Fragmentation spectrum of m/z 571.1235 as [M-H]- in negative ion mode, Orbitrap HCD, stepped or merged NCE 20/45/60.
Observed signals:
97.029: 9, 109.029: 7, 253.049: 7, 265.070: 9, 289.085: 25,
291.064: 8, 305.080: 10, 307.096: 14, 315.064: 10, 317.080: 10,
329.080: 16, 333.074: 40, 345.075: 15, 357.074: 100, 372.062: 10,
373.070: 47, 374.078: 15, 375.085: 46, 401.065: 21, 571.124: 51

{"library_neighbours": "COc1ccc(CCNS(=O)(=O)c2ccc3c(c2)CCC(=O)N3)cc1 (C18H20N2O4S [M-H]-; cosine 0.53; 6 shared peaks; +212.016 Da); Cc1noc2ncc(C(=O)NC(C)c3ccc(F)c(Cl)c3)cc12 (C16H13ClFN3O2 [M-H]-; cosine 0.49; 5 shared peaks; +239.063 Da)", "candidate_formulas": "C21H22F2N6O11 (-1.2 ppm), C31H24O11 (-1.9 ppm), C29H30Cl2F4OS (-4.0 ppm); 413 CHNOPSFCl formulas within 5 ppm", "formula": "C31H24O11", "fragments": "401.065 C23H13O7-; 375.085 C22H15O6-; 373.070 C22H13O6-; 357.074 C22H13O5-; 345.075 C21H13O5-; 333.074 C20H13O5-; 329.080 C21H13O4-; 289.085 C19H13O3-", "smiles": "COC(=O)C12Oc3cc4c(c(O)c3C(O)=C1C(=O)CCC2O)C1C=CC2(C4)C(=O)c3cc(C)cc(O)c3C(O)=C2C1=O", "name": "Xanthoquinodin A1"}
